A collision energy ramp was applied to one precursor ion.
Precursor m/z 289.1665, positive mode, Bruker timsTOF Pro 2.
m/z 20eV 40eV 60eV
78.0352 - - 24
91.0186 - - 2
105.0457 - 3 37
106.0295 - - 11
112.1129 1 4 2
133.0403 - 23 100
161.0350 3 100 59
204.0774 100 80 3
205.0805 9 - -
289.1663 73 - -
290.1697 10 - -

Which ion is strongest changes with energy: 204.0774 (C10H10N3O2+) at the low end, 133.0403 (C7H5N2O+) at the high end.
adduct	[M+H]+
fragments	204.0774 C10H10N3O2+; 161.0350 C8H5N2O2+; 133.0403 C7H5N2O+; 105.0457 C6H5N2+
formula	C15H20N4O2
smiles	Nc1nc2cc(C(=O)NCCN3CCCCC3)ccc2o1
